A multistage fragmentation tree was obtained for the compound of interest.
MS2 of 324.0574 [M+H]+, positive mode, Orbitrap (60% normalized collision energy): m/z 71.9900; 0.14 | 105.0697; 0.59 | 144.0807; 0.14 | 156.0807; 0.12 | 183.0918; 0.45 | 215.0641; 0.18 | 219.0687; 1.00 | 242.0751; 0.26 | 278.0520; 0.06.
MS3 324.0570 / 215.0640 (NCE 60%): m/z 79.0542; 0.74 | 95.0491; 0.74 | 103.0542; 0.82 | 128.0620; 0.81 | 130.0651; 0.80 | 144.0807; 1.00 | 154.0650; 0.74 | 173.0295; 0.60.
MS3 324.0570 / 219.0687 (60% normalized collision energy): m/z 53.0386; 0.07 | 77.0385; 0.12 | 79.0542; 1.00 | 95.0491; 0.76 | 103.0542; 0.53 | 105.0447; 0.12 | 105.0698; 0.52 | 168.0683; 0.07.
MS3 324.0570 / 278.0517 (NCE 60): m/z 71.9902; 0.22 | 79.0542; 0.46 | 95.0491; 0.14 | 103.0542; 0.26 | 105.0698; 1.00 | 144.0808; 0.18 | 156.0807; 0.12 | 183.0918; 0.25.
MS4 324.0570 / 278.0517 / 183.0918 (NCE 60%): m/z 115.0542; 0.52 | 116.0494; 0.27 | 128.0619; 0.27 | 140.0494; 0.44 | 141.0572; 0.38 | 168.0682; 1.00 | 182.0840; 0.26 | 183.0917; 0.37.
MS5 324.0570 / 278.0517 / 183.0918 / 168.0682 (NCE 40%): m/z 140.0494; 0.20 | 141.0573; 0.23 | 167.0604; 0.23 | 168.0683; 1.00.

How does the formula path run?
C14H15ClN3O2S+, minus C2H4ClNO2 gives C12H11N2S+
C14H15ClN3O2S+, minus CH2O2 gives C13H13ClN3S+, minus CH2ClNS gives C12H11N2+, minus CH3 gives C11H8N2+
- What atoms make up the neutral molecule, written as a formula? C14H14ClN3O2S
- Library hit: Pirinixic acid
- Translate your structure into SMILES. Cc1cccc(Nc2cc(Cl)nc(SCC(=O)O)n2)c1C
